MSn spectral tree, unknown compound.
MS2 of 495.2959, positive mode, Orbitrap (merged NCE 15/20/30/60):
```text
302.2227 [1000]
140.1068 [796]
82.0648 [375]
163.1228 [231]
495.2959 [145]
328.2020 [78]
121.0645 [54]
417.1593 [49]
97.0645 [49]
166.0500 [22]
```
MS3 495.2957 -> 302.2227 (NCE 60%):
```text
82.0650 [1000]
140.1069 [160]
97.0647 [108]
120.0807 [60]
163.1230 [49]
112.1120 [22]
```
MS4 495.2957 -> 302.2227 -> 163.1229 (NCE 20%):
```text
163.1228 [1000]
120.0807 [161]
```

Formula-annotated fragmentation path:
C28H39N4O4+ -(C10H11NO3)-> C18H28N3O+ -(C8H13NO)-> C10H15N2+
1. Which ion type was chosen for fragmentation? [M+H]+
2. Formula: C28H38N4O4
3. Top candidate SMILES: CCOC(=O)c1c(C)[nH]c(C(=O)N2CCC(C(C)C(=O)N3CCN(c4ccccc4)CC3)CC2)c1C
